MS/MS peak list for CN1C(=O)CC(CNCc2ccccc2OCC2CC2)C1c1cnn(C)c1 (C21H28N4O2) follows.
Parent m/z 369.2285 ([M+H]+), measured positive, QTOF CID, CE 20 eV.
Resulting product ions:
161.0968 100 C11H13O+
119.0495 34 C8H7O+
133.0652 28 C9H9O+
369.2282 18 C21H29N4O2+
107.0495 11 C7H7O+
209.1404 7 C10H17N4O+
180.1137 6 C9H14N3O+
91.0541 6 C7H7+
338.1866 6 C20H24N3O2+
315.1816 4 C17H23N4O2+
190.1233 3 C12H16NO+
263.1861 3
284.1386 2 C16H18N3O2+
